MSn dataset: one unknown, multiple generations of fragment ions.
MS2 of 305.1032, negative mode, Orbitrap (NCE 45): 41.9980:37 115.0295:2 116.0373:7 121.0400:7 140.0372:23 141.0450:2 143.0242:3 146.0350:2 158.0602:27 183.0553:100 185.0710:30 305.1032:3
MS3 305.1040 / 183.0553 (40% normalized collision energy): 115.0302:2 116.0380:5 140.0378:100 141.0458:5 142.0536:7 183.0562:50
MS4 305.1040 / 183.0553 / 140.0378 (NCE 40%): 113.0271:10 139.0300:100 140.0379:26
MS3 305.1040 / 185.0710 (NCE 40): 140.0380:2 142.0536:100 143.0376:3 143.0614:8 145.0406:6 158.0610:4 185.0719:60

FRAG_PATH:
C17H13N4O2-, minus C6H6N2O gives C11H7N2O-, minus C2H3O gives C9H4N2-
C17H13N4O2-, minus C6H4N2O gives C11H9N2O-
Question: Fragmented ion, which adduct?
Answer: [M-H]-
Question: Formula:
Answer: C17H14N4O2
Question: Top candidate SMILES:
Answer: c1cc(C(=O)NN=Cc2c[nH]c3ccc(C(C)=O)cc23)ccn1
